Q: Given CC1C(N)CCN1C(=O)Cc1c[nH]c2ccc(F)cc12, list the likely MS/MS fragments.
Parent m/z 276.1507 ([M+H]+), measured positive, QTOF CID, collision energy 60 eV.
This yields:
MAJOR (over 30%): 148.0566 [C9H7FN+]
MODERATE (5 to 30%): 75.0243, 84.0822 [C5H10N+], 101.0395, 121.0454, 128.0501, 146.0408 [C9H5FN+]
MINOR (up to 5%): 95.0302, 129.0477
Collision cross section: 164.4
